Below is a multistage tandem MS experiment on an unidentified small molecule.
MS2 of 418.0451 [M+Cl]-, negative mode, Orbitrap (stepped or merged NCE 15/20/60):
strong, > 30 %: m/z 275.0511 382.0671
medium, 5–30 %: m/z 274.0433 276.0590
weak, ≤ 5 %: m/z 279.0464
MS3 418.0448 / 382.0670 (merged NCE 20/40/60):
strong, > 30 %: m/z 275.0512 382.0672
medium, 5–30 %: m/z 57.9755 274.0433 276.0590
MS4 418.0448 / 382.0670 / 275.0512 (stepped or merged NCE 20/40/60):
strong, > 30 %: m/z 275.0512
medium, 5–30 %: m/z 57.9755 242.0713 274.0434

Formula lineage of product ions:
C19H17ClN3O2S2-, minus ClH gives C19H16N3O2S2-, minus C3H7O2S gives C16H9N3S-
1. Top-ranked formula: C19H17N3O2S2
2. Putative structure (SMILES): c1nc2cc(Nc3ccnc4ccc(S(=O)(=O)C(C)C)cc34)ccc2s1
